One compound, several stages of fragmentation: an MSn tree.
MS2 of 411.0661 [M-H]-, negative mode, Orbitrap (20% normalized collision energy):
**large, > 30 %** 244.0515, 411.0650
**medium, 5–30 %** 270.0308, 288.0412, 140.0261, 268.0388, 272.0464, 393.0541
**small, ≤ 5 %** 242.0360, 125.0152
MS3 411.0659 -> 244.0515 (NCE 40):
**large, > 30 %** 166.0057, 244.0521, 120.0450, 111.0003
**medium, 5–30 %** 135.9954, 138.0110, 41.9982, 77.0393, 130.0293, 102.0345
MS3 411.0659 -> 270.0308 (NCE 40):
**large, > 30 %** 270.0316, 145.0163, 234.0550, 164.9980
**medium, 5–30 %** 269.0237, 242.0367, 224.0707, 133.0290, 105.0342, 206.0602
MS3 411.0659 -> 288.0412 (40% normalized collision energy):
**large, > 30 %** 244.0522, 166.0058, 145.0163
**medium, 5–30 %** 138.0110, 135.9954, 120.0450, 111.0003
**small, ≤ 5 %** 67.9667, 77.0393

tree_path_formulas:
C22H17Cl2N2O2- -(C7H8ClN)-> C15H9ClNO2-
Formula	C22H18Cl2N2O2
Smiles	O=C(NCc1ccc(Cl)cc1)c1ccccc1C(=O)NCc1ccc(Cl)cc1
